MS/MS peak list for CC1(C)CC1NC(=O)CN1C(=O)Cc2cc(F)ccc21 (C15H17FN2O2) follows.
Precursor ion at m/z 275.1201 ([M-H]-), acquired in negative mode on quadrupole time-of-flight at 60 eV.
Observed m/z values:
strong (>30%): 134.042 162.037 149.028
medium (5-30%): 114.035 142.030 150.036
weak (<5%): 144.025 126.035 129.022
Ion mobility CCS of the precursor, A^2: 163.6
